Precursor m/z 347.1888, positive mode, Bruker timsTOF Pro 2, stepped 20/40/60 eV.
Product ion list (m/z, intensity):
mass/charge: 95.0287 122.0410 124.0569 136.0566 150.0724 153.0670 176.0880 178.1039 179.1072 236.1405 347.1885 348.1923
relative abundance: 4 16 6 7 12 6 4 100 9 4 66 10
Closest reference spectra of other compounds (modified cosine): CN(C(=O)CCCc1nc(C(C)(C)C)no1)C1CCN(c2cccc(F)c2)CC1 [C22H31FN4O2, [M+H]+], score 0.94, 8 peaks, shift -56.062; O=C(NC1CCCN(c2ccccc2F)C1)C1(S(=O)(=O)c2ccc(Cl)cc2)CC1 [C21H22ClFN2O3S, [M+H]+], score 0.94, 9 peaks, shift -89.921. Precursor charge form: [M+H]+. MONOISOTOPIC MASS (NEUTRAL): 346.1805. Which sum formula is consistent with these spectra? C18H23FN4O2. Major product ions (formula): 178.1039 C11H13FN+, 150.0724 C9H9FN+, 122.0410 C7H5FN+. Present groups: amide, methoxy, aniline nitrogen, benzene ring, piperidine, pyrazole, aryl fluoride. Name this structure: N-[1-(2-fluorophenyl)piperidin-3-yl]-1-(2-methoxyethyl)-1H-pyrazole-3-carboxamide. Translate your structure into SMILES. COCCn1ccc(C(=O)NC2CCCN(c3ccccc3F)C2)n1.
